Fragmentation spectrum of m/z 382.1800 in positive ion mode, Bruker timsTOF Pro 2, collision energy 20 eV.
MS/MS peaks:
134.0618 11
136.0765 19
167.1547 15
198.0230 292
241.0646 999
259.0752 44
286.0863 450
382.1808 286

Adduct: [M+H]+
Precursor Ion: C18H28N3O4S+
Fragments: 286.0863 C11H16N3O4S+, 198.0230 C8H8NO3S+
Formula: C18H27N3O4S
Smiles: CC(=O)Nc1ccc(S(=O)(=O)N(C)CC(=O)NC2CCCCCC2)cc1
